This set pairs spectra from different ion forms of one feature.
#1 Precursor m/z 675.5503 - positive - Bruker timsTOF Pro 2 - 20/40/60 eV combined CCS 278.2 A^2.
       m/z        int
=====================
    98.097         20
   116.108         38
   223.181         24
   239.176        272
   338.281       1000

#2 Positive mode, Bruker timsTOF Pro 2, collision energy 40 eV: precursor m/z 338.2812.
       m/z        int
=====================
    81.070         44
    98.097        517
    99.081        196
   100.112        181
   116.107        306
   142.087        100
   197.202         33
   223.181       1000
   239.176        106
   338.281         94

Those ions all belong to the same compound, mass 337.2715 from 675.5503 as [2M+H]+, 337.2739 from 338.2812 as [M+H]+.
formula: C19H35N3O2
fragments: from the [2M+H]+ precursor, 338.281 C19H36N3O2+, 239.176 C13H23N2O2+, 116.108 C6H14NO+
smiles: CC1CCN(C2CCC(NC(=O)N3CCCC(O)C3C)CC2)CC1
name: 3-hydroxy-2-methyl-N-[4-(4-methylpiperidin-1-yl)cyclohexyl]piperidine-1-carboxamide
